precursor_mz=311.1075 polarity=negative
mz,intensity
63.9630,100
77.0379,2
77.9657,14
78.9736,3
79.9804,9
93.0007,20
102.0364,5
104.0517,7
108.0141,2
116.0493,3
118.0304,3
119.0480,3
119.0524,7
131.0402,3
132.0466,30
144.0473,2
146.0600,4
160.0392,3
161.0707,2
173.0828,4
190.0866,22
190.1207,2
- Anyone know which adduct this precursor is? [M-H]-
- Molecular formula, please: C14H20N2O4S
- Peak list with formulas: 190.0866 C11H12NO2-; 132.0466 C8H6NO-; 104.0517 C7H6N-; 102.0364 C7H4N-; 93.0007 C2H5O2S-; 79.9804 H2NO2S-; 77.9657 NO2S-; 63.9630 O2S-
- Substructures: amide, alcohol, sulfonamide, benzene ring
- Candidate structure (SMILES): CCS(=O)(=O)NCc1ccc(C(=O)N2CC(C)(O)C2)cc1
- Instrument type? Bruker timsTOF Pro 2
- Energy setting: 60 eV
- CCS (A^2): 183.7
